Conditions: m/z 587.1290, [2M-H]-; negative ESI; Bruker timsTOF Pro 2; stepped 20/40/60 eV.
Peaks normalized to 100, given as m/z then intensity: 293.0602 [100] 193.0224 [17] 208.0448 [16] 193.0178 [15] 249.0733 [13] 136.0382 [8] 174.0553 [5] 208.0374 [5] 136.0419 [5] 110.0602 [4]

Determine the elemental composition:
C13H14N2O4S
Major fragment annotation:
293.0602 C13H13N2O4S-, 136.0419 C7H6NO2-, 110.0602 C6H8NO-
2D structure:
N(Cc1cc(C(=O)O)c(C)o1)C(=O)c1sc(C)nc1C
Compound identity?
5-{[(2,4-dimethyl-1,3-thiazol-5-yl)formamido]methyl}-2-methylfuran-3-carboxylic acid
